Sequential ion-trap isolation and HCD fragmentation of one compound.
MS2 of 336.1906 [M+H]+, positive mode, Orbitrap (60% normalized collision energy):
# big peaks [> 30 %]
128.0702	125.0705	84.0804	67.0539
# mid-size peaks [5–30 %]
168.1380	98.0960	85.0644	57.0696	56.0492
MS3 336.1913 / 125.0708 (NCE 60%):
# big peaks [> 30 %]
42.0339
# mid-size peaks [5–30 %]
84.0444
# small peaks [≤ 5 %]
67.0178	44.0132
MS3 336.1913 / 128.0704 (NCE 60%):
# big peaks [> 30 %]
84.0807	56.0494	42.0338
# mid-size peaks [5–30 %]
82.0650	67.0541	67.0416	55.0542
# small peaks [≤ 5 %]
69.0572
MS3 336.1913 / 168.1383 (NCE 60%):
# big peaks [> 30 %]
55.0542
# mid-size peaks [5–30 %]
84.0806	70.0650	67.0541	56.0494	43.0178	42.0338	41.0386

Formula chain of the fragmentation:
C17H26N3O4+, minus C11H17NO3 gives C6H9N2O+
C17H26N3O4+, minus C11H16N2O2 gives C6H10NO2+
C17H26N3O4+, minus C7H8N2O3 gives C10H18NO+
{"formula": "C17H25N3O4", "smiles": "Cc1cc(OC2CCCN(C(=O)OC3CCOCC3)C2)nc(C)n1"}
